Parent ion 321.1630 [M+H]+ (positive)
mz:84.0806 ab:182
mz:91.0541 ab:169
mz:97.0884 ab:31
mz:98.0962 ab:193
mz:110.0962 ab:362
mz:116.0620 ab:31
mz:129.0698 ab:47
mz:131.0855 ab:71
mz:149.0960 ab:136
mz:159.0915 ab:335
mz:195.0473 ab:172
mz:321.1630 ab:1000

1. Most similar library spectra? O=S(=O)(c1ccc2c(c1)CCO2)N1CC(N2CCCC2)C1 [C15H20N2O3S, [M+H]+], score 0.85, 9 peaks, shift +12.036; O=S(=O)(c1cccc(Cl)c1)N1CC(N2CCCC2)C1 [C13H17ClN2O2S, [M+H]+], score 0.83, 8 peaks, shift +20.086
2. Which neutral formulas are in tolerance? C17H24N2O2S (-0.4 ppm), C11H23F3N2O5 (-0.6 ppm), C16H26ClFO3 (+0.9 ppm), C17H21F5 (-1.9 ppm), C14H25FN2O3S (-4.0 ppm); 16 CHNOPSFCl formulas within 5 ppm
3. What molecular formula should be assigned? C17H24N2O2S
4. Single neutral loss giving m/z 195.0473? C7H14N2
5. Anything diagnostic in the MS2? 91.0541 = benzyl/tropylium
6. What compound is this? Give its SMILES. O=S(=O)(c1ccc2c(c1)CCCC2)N1CC(N2CCCC2)C1
7. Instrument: Orbitrap ID-X
8. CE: stepped or merged NCE 20/45/60
